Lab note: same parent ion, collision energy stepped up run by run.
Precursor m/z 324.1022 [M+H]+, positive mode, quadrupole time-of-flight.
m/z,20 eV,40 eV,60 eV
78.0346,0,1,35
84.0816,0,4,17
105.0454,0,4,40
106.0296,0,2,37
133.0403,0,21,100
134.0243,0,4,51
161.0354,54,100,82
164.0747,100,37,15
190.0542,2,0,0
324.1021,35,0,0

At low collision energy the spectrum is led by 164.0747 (C6H14NO2S+); at high energy, 133.0403 (C7H5N2O+) takes over.
Q: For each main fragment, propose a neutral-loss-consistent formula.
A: 164.0747 C6H14NO2S+, 161.0354 C8H5N2O2+, 133.0403 C7H5N2O+, 105.0454 C6H5N2+, 84.0816 C5H10N+, 78.0346 C5H4N+
Q: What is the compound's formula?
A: C14H17N3O4S
Q: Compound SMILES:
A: CS(=O)(=O)CC1CCN(C(=O)c2c[nH]nc2-c2ccoc2)C1
